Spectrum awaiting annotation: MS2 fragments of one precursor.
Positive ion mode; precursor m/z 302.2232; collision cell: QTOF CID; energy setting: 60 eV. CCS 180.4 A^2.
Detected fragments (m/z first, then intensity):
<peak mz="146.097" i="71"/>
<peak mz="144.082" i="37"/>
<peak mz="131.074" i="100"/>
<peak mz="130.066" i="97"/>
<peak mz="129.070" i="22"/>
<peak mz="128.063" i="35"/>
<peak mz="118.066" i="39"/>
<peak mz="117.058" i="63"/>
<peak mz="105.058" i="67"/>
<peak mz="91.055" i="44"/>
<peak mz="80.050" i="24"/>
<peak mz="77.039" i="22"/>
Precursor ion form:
[M+H]+
Give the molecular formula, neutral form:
C18H27N3O
Structural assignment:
[nH]1c(C2CC2)cc(C(=O)NC2CCCN(CC)C2)c1C1CC1
